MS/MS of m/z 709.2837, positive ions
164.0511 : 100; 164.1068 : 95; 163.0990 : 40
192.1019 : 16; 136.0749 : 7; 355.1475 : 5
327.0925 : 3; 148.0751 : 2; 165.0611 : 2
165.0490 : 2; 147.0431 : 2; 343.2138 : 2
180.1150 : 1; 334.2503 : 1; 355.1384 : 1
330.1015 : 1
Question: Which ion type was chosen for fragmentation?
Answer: [2M+H]+
Question: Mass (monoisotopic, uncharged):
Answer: 354.1380
Question: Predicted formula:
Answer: C20H19FN2O3
Question: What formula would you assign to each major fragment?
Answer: 192.1019 C11H14NO2+; 164.1068 C10H14NO+; 164.0511 C9H7FNO+; 136.0749 C8H10NO+
Question: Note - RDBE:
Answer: 12
Question: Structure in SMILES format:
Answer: COc1ccc2c(c1)CCCN2C(=O)C1CC(=O)Nc2cc(F)ccc21
Question: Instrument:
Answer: Bruker timsTOF Pro 2
Question: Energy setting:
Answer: 60 eV
Question: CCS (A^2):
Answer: 259.4
